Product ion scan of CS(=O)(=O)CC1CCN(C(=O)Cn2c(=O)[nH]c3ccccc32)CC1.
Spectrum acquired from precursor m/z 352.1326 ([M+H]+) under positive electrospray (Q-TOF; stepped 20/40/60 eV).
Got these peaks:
# ProductMz, intensity
92.051, 4
98.097, 12
119.061, 57
147.056, 100
175.051, 12
178.090, 71
352.134, 19
Ion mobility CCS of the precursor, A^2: 177.6
